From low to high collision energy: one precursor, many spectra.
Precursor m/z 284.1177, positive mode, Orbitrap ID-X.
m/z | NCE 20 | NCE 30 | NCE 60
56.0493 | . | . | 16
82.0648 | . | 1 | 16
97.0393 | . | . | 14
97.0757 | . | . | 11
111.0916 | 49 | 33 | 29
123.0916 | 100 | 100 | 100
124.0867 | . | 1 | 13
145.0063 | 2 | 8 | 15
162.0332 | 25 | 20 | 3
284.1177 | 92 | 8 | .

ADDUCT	[M+H]+
FRAGMENTS	162.0332 C4H8N3O2S+, 145.0063 C4H5N2O2S+, 124.0867 C6H10N3+, 123.0916 C7H11N2+, 111.0916 C6H11N2+, 97.0757 C5H9N2+
FORMULA	C11H17N5O2S
SMILES	Cc1nn(C)c(C)c1CNS(=O)(=O)c1ccnn1C
